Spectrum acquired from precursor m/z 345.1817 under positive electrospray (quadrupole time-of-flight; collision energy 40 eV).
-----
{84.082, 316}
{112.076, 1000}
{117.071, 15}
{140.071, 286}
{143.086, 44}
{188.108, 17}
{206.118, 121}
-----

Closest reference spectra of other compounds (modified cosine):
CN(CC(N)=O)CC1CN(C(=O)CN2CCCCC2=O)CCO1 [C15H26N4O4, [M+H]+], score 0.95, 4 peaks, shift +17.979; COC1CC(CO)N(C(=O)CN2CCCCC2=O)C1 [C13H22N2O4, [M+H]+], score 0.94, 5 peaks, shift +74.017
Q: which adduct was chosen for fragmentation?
[M+H]+
Based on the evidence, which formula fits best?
C19H24N2O4
Proposed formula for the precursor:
C19H25N2O4+
Fragmentation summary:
140.071 C7H10NO2+; 112.076 C6H10NO+; 84.082 C5H10N+
Top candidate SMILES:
O=C(O)c1ccccc1C1CCN(C(=O)CN2CCCCC2=O)CC1
